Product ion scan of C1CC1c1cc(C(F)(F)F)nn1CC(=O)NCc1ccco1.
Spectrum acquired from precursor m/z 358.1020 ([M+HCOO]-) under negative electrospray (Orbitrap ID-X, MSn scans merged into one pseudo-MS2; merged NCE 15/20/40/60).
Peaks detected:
strong (>30%): 44.9977 169.0581 [C8H7F2N2-] 175.0487 [C7H6F3N2-] 189.0643 [C8H8F3N2-] 312.0964 [C14H13F3N3O2-]
medium (5-30%): 41.9983 [CNO-] 68.9956 [CF3-] 107.0303 187.0486 [C8H6F3N2-]
weak (<5%): 127.0365 149.0518 [C8H6FN2-] 174.0408 [C7H5F3N2-]
